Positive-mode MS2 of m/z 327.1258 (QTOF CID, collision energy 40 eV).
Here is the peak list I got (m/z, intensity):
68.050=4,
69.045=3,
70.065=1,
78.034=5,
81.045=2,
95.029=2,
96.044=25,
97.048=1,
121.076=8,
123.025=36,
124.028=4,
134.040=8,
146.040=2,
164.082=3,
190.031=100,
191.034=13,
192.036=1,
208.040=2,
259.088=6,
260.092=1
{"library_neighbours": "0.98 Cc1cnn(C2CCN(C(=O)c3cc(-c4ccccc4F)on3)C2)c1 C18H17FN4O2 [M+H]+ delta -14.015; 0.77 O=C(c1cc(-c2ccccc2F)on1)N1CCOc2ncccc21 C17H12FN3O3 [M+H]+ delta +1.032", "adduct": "[M+H]+", "neutral_mass": "326.1179", "formula": "C17H15FN4O2", "fragments": "190.031 C10H5FNO2+; 121.076 C7H9N2+; 96.044 C5H6NO+", "smiles": "O=C(c1cc(-c2ccccc2F)on1)N1CCC(n2cccn2)C1"}
